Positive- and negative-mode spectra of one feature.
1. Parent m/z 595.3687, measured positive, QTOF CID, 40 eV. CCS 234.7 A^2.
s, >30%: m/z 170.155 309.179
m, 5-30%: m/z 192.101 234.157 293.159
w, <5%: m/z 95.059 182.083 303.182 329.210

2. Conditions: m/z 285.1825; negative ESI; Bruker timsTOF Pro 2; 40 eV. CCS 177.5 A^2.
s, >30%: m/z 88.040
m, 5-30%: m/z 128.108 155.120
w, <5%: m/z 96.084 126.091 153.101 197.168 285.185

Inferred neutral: 286.1897 from 595.3687 as [2M+Na]+; 286.1898 from 285.1825 as [M-H]-
1. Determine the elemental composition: C14H26N2O4
2. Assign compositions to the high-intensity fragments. from the [M-H]- precursor, 155.120 C8H15N2O-, 128.108 C7H14NO-, 88.040 C3H6NO2-
3. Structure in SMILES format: CC1CN(C(C(=O)NC(C)C(=O)O)C(C)C)CC(C)O1
